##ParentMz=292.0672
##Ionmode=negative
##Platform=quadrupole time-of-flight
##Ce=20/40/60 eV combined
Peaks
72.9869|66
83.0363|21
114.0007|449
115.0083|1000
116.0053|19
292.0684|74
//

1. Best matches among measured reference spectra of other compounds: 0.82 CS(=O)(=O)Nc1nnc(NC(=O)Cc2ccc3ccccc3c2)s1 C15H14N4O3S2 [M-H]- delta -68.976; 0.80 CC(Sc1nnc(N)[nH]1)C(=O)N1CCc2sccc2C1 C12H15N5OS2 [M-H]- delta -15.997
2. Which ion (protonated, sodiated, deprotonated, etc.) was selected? [M-H]-
3. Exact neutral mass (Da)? 293.0747
4. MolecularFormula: C12H12FN5OS
5. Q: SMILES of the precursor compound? Nc1nnc(SC2CCN(c3ccccc3F)C2=O)[nH]1
